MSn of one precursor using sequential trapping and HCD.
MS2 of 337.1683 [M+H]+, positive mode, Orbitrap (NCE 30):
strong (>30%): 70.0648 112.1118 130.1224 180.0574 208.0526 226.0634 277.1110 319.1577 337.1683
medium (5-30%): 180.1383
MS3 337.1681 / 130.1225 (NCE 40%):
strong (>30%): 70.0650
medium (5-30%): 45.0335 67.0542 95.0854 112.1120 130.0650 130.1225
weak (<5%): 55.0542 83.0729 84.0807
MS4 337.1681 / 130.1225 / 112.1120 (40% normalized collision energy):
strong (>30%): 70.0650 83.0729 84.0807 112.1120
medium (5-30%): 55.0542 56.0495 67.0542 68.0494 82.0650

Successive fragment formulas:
C18H26ClN2O2+, minus C11H10ClNO gives C7H16NO+, minus H2O gives C7H14N+
formula: C18H25ClN2O2
smiles: CC(O)CC1CCCN1C(=O)C1CCN(c2ccccc2Cl)C1
